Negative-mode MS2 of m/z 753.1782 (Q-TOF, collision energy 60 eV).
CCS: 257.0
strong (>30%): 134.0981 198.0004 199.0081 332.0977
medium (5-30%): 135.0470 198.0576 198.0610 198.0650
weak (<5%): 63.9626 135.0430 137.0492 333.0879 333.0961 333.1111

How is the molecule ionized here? [2M-H]-. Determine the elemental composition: C18H19NO6S. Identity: 7-[(2,4-dimethylphenyl)(methyl)sulfamoyl]-2,3-dihydro-1,4-benzodioxine-5-carboxylic acid. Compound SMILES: Cc1ccc(N(C)S(=O)(=O)c2cc3c(c(C(=O)O)c2)OCCO3)c(C)c1.
